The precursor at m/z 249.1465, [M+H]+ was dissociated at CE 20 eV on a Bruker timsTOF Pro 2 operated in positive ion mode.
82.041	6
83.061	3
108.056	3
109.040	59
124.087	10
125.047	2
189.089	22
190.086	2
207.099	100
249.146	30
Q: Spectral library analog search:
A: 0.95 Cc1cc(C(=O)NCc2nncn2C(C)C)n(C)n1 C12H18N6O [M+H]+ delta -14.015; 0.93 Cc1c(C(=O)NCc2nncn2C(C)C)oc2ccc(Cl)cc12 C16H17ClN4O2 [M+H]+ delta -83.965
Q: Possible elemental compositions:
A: C11H16N6O (+2.7 ppm), C11H24N2S2 (+4.6 ppm), C10H20N2O5 (+8.1 ppm); 11 CHNOPSFCl formulas within 10 ppm
Q: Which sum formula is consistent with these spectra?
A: C11H16N6O
Q: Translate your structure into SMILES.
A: CC(C)n1ncnc1CNC(=O)c1ccnn1C
